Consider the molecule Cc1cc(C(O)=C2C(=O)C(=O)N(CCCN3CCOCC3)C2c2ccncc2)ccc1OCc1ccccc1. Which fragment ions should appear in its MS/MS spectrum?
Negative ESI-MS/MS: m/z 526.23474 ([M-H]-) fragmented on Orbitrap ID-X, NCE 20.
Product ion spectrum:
s (> 30 %)	526.23242
m (5–30 %)	435.17777,269.08075
w (≤ 5 %)	197.09641
